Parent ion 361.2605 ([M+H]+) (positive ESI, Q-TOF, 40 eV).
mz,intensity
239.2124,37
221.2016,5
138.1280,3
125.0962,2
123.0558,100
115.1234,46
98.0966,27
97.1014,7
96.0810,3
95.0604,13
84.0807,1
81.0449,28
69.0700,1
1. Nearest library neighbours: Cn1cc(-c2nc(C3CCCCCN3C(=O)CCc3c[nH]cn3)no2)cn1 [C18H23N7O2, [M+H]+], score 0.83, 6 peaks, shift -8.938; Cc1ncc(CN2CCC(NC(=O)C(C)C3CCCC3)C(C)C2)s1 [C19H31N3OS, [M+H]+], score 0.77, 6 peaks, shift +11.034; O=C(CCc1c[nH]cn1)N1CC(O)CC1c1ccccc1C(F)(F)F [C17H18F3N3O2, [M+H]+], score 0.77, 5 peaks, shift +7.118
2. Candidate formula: C20H32N4O2
3. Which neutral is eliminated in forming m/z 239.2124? C6H6N2O
4. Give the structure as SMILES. CC1CN(C(=O)CCc2c[nH]cn2)CC1CNC(=O)CC1CCCCC1
